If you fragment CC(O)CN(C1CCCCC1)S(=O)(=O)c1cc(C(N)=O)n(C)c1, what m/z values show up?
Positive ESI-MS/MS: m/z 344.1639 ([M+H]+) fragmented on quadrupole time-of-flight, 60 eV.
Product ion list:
productMz: 139.0511 rel_int: 100; productMz: 78.0342 rel_int: 44 label: C5H4N+; productMz: 108.0448 rel_int: 9 label: C6H6NO+; productMz: 96.0447 rel_int: 8; productMz: 94.0287 rel_int: 7 label: C5H4NO+; productMz: 123.0552 rel_int: 7 label: C6H7N2O+; productMz: 82.0651 rel_int: 4 label: C5H8N+; productMz: 122.0252 rel_int: 3; productMz: 121.0426 rel_int: 3; productMz: 107.0257 rel_int: 3 label: C5H3N2O+; productMz: 80.0484 rel_int: 2 label: C5H6N+
